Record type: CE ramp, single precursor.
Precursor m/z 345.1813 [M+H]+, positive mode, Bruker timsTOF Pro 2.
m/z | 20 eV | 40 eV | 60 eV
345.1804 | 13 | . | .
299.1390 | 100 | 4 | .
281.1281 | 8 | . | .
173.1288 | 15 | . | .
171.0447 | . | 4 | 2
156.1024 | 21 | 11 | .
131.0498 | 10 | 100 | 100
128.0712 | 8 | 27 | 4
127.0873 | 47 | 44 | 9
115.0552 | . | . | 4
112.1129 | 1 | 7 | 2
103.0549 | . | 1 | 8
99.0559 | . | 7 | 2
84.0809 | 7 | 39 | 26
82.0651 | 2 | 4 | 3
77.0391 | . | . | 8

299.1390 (C17H19N2O3+) rules the low-energy spectrum, and 131.0498 (C9H7O+) rules the high-energy one.
formula	C19H24N2O4
smiles	CCOC(=O)N1CCC(NC(=O)CCc2cc3ccccc3o2)CC1
name	ethyl 4-[3-(1-benzofuran-2-yl)propanamido]piperidine-1-carboxylate
